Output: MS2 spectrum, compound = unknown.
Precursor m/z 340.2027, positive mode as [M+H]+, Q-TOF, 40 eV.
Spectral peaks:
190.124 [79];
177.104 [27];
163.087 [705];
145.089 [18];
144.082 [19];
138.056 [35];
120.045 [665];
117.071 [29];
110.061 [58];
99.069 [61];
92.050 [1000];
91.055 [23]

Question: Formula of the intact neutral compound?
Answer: C20H25N3O2
Question: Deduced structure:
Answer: Cc1cccc(C(=O)N(C)CC2OCCN(C)C2c2ccccc2)n1
